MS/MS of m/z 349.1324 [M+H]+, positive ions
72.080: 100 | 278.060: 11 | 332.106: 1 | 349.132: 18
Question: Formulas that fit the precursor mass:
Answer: C16H20N4O3S (-1.4 ppm), C9H14F6N8 (+1.6 ppm), C10H23Cl2FN6O2 (+2.2 ppm), C17H26Cl2O3 (-2.2 ppm), C12H23ClF2N2O5 (-3.5 ppm); 43 CHNOPSFCl formulas within 5 ppm
Question: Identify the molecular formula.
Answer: C16H20N4O3S
Question: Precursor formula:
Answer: C16H21N4O3S+
Question: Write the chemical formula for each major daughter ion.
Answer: 278.060 C12H12N3O3S+; 72.080 C4H10N+
Question: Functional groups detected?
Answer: amide, tertiary amine, thiophene
Question: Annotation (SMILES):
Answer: Cc1cc(C(=O)Nc2sc3c(c2C(N)=O)CCN(C(C)C)C3)no1
Question: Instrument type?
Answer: Orbitrap ID-X
Question: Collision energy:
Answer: NCE 15
